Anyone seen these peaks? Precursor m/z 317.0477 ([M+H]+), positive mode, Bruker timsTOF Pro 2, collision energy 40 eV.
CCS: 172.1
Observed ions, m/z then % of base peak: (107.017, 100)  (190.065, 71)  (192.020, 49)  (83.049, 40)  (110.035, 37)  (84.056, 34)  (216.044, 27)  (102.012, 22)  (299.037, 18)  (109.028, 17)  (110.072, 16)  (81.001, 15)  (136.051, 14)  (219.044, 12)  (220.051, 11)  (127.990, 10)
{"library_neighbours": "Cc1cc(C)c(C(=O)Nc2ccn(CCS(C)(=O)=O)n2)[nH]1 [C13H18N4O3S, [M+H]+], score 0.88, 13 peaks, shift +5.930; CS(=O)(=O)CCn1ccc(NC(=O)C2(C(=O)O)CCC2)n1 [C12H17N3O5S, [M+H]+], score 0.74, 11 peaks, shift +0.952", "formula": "C11H13ClN4O3S", "groups": "amide; sulfone; pyrazole; aryl chloride", "smiles": "CS(=O)(=O)CCn1ccc(NC(=O)c2cc(Cl)c[nH]2)n1", "name": "4-chloro-N-[1-(2-methanesulfonylethyl)-1H-pyrazol-3-yl]-1H-pyrrole-2-carboxamide"}
